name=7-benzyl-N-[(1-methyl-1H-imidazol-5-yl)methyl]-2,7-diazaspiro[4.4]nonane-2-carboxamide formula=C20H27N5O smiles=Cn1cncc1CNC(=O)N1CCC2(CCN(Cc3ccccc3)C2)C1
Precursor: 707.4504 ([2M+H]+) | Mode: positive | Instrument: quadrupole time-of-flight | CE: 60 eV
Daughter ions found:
large (30-100%) at m/z 83.0599 [C4H7N2+], 243.1526, 229.1117, 354.2253 [C20H28N5O+].
Collision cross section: 259.9
